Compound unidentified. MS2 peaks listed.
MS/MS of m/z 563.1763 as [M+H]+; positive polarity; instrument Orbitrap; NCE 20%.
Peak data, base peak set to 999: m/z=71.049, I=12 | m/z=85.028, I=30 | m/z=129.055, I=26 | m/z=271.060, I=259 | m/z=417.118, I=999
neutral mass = 562.1686
precursor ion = C27H31O13+
fragments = 417.118 C21H21O9+; 271.060 C15H11O5+; 85.028 C4H5O2+
neutral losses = C6H10O4 (an anhydro-deoxyhexose) to 417.118
formula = C27H30O13
rdbe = 13
class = Isoflavonoids / Isoflavonoid O-glycosides
np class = Shikimates and Phenylpropanoids > Isoflavonoids
groups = phenol; alcohol; glycoside; benzene ring
smiles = CC1OC(Oc2ccc(-c3coc4cc(OC5OC(C)C(O)C(O)C5O)cc(O)c4c3=O)cc2)C(O)C(O)C1O
